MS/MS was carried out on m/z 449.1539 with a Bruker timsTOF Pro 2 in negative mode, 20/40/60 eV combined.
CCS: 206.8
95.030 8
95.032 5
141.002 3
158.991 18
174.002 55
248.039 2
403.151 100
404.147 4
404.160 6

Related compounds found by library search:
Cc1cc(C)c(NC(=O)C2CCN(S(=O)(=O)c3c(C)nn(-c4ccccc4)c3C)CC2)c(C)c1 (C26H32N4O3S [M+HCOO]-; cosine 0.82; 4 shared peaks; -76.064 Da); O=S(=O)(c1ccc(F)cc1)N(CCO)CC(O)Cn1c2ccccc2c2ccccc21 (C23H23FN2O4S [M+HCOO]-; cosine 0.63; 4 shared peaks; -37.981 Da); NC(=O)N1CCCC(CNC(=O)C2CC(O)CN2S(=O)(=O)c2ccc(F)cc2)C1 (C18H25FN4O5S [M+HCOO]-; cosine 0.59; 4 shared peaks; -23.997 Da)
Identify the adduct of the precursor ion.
[M+HCOO]-
Formulas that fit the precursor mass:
C18H29ClF4OS (-1.7 ppm), C21H25FN2O3S (-3.2 ppm), C18H32ClF3S2 (-7.2 ppm), C19H30FO4PS (-7.3 ppm); 147 CHNOPSFCl formulas within 10 ppm
Which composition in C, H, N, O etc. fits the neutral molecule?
C21H25FN2O3S
Propose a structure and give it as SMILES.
O=C(NCCCc1ccccc1)C1CCN(S(=O)(=O)c2ccccc2F)CC1
